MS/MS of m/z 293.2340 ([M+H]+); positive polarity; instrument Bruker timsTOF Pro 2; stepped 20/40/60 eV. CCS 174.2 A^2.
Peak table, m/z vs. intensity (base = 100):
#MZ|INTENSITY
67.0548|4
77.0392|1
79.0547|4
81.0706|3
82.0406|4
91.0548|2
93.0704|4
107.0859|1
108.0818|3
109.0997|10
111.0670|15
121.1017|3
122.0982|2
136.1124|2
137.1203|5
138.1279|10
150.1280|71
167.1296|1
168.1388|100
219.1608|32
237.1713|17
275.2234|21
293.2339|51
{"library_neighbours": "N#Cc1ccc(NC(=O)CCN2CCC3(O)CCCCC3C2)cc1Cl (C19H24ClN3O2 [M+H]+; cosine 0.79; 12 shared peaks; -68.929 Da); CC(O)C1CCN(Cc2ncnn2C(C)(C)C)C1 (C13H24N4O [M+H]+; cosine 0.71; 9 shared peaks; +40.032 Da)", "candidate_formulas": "C16H28N4O (+1.4 ppm), C13H29FN4O2 (-2.5 ppm), C14H33N2O2P (-4.2 ppm), C15H32O5 (+6.0 ppm), C9H25FN10 (+6.7 ppm); 6 CHNOPSFCl formulas within 10 ppm", "formula": "C16H28N4O", "smiles": "CC(C)(C)n1ncnc1CN1CCC2(O)CCCCC2C1"}
